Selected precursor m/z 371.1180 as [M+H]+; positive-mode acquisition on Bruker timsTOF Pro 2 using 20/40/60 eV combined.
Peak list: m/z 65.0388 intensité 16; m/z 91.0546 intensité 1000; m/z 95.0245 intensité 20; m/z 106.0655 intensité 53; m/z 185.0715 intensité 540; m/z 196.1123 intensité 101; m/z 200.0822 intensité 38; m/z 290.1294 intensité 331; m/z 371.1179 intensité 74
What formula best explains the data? C18H18N4O3S
SMILES: NS(=O)(=O)Cc1ccc(NC(=O)c2cnn(Cc3ccccc3)c2)cc1
